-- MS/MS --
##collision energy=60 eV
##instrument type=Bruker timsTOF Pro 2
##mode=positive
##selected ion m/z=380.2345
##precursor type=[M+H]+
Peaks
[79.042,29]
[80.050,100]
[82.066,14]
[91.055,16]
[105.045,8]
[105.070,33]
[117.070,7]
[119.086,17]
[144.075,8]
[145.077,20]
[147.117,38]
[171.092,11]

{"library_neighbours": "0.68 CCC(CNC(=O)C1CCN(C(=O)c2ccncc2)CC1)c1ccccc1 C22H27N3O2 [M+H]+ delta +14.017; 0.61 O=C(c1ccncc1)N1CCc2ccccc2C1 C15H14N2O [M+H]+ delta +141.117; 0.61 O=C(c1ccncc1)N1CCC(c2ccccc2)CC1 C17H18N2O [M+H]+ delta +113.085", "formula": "C23H29N3O2", "fragments": "147.117 C11H15+; 145.077 C9H9N2+; 105.070 C8H9+; 80.050 C5H6N+; 79.042 C5H5N+", "smiles": "CC(C)c1ccc(C(C)NC(=O)C2CCN(C(=O)c3ccncc3)CC2)cc1", "name": "N-{1-[4-(propan-2-yl)phenyl]ethyl}-1-(pyridine-4-carbonyl)piperidine-4-carboxamide"}
